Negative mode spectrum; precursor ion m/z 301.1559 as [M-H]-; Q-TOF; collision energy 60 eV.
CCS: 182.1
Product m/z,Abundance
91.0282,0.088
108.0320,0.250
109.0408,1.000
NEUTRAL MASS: 302.1630
CANDIDATE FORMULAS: C17H22N2O3 (+0.4 ppm), C14H26ClF3O (+2.5 ppm), C11H23N6O2P (+3.9 ppm); 22 CHNOPSFCl formulas within 10 ppm
FORMULA: C17H22N2O3
FRAGMENTS: 109.0408 C5H5N2O-; 108.0320 C5H4N2O-; 91.0282 C5H3N2-
RDBE: 8
SMILES: C1C2CC3CC1(O)CC(CC(=O)Nc1cnccc1O)(C2)C3
NAME: 2-(3-hydroxyadamantan-1-yl)-N-(4-hydroxypyridin-3-yl)acetamide
